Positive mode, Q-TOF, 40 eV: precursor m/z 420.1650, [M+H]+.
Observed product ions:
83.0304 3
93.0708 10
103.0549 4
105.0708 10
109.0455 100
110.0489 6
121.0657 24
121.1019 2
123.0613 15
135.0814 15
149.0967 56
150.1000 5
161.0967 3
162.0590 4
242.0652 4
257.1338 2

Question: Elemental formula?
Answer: C22H26FNO4S
Question: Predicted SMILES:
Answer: C1CC(N(Cc2ccccc2F)C(=O)C(C)Oc2ccc(CC)cc2)CS1(=O)=O
Question: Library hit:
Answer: N-(1,1-dioxo-1lambda6-thiolan-3-yl)-2-(4-ethylphenoxy)-N-[(2-fluorophenyl)methyl]propanamide
